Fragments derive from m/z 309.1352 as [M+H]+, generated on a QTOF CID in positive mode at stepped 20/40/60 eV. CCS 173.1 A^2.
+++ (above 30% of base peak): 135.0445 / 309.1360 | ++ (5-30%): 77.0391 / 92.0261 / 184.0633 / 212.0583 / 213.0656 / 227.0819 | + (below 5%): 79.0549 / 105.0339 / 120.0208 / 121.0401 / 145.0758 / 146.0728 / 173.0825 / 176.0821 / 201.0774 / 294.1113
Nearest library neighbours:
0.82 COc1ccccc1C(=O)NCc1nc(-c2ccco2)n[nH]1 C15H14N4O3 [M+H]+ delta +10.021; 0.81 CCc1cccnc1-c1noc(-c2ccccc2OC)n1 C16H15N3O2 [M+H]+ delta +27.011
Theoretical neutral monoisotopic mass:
308.1273
Elemental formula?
C17H16N4O2
Candidate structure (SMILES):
COc1ccccc1C(=O)Nc1cnccc1-n1cc(C)cn1
